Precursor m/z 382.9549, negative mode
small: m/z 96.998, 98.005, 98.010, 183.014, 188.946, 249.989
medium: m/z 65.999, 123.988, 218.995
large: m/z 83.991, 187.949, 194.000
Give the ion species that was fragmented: [M-H]-. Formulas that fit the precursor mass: C12H8ClF3N2O3S2 (+1.3 ppm), C10H8Cl2FN4O5P (+7.4 ppm), C8H4ClF3N8OS2 (+8.2 ppm); 168 CHNOPSFCl formulas within 10 ppm. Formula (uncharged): C12H8ClF3N2O3S2. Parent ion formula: C12H7ClF3N2O3S2-. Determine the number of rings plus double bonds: 8. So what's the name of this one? N-[4-chloro-3-(trifluoromethyl)phenyl]-2-(1,3-thiazole-2-sulfonyl)acetamide. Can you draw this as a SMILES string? O=C(CS(=O)(=O)c1nccs1)Nc1ccc(Cl)c(C(F)(F)F)c1. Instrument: Bruker timsTOF Pro 2. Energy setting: 60 eV. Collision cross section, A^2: 175.3.
